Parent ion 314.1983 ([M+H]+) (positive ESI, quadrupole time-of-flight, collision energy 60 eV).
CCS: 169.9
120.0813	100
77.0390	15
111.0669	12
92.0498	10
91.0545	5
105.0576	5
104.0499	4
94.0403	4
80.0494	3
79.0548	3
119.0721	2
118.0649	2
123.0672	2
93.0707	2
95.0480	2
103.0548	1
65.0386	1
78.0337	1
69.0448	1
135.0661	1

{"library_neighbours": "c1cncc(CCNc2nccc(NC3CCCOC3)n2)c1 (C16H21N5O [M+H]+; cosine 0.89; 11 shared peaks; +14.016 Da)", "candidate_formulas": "C14H24FN5O2 (-1.2 ppm), C17H23N5O (+2.4 ppm), C16H28ClN3O (-3.4 ppm); 16 CHNOPSFCl formulas within 10 ppm", "formula": "C17H23N5O", "fragments": "120.0813 C8H10N+; 111.0669 C4H7N4+; 92.0498 C6H6N+; 91.0545 C7H7+; 77.0390 C6H5+", "smiles": "Cc1ccc(CCNc2nccc(NC3CCCOC3)n2)cn1"}
